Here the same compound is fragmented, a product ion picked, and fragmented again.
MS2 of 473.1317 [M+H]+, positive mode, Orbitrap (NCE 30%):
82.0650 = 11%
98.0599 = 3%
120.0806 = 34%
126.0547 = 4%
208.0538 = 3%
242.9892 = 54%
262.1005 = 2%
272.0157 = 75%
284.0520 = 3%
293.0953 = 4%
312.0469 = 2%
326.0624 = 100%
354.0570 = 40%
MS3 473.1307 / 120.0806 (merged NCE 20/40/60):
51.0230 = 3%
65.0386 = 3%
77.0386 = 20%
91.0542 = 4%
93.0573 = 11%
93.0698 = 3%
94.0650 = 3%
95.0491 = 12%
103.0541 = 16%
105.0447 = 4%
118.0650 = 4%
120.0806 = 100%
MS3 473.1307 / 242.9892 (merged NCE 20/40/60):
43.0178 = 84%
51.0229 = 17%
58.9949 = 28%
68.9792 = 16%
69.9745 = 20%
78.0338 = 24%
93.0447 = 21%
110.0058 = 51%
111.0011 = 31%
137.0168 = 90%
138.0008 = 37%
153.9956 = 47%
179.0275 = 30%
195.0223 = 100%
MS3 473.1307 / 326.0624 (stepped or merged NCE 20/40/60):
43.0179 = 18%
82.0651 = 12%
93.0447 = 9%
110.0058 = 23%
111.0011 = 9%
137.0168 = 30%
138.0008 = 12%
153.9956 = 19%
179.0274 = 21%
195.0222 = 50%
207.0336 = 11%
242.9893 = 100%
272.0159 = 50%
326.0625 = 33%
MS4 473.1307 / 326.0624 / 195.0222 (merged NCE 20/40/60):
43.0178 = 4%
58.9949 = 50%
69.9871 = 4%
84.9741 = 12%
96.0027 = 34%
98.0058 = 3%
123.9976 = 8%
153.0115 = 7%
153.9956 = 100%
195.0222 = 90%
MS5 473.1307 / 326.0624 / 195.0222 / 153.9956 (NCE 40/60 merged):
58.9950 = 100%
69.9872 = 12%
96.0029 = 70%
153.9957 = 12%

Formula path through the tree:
C22H25N4O4S2+, minus C14H15N3O4S2 gives C8H10N+
C22H25N4O4S2+, minus C14H18N2O gives C8H7N2O3S2+
C22H25N4O4S2+, minus C9H9NO gives C13H16N3O3S2+
Molecular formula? C22H24N4O4S2
Top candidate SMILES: Cc1nc(-c2cc(S(=O)(=O)N3CCC(C(=O)N4CCc5ccccc54)CC3)c(C)s2)no1
